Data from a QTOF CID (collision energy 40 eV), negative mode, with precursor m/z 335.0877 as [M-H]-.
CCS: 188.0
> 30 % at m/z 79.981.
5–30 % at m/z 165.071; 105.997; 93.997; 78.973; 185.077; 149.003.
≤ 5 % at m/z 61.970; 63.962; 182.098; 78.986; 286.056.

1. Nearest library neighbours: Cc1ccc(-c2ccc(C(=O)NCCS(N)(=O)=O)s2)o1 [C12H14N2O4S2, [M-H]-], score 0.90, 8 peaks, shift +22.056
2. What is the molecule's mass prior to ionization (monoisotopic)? 336.0944
3. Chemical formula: C16H17FN2O3S
4. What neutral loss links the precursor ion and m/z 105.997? C14H12FNO
5. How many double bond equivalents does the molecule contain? 9
6. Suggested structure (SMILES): Cc1ccc(-c2ccc(C(=O)NCCS(N)(=O)=O)c(F)c2)cc1
